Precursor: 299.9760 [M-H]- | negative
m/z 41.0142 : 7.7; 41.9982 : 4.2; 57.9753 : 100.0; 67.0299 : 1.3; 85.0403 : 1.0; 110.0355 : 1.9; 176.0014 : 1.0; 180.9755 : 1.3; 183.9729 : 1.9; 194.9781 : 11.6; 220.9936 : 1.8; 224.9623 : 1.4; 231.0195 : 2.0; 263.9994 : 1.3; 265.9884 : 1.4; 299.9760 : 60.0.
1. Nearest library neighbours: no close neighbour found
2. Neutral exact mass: 300.9843
3. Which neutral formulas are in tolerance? C11H4N5O2PS (+3.1 ppm), C12H6F3NOS2 (-3.4 ppm), C11H9Cl2N3OS (-3.5 ppm); 28 CHNOPSFCl formulas within 5 ppm
4. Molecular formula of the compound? C11H9Cl2N3OS
5. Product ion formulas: 41.9982 CNO-
6. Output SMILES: Cc1n[nH]c(SCc2ccc(Cl)cc2Cl)nc1=O
7. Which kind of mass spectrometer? Orbitrap ID-X
8. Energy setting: NCE 20/30/60 merged
